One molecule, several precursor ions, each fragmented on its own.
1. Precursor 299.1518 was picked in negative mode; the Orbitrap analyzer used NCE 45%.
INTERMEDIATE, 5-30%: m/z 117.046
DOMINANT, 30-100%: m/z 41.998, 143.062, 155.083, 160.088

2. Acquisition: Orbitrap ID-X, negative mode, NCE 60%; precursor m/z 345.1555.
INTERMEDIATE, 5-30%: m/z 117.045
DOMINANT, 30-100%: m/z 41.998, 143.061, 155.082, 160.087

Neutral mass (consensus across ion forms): 300.1591 from 299.1518 as [M-H]-; 300.1573 from 345.1555 as [M+HCOO]-
Q: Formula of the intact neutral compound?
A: C16H20N4O2
Q: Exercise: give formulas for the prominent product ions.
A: from the [M-H]- precursor, 160.088 C9H10N3-, 155.083 C7H11N2O2-, 143.062 C9H7N2-, 117.046 C7H5N2-, 41.998 CNO-
Q: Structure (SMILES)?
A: CC(NC(=O)C1CCN(C)C(=O)C1)c1nc2ccccc2[nH]1
